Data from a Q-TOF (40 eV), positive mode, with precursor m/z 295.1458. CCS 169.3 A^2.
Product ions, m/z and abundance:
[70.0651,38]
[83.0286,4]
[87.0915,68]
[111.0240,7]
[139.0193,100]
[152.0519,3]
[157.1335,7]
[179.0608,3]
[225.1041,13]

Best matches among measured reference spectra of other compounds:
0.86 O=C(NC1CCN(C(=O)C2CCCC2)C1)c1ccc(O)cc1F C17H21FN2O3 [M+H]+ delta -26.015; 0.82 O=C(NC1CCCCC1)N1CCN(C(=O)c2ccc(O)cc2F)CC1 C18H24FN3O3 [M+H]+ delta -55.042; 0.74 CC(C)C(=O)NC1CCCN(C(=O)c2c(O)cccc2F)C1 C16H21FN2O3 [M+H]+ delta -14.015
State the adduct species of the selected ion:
[M+H]+
Which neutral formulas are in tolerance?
C15H19FN2O3 (+1.9 ppm), C13H24FO4P (-3.7 ppm), C14H24ClFO3 (-4.3 ppm), C13H16F2N6 (-6.6 ppm), C15H19F5 (-7.4 ppm); 25 CHNOPSFCl formulas within 10 ppm
Which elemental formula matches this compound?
C15H19FN2O3
List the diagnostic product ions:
70.0651 = pyrrolinium (proline/pyrrolidine immonium)
What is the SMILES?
CC(C)C(=O)N1CCC(NC(=O)c2cc(F)ccc2O)C1
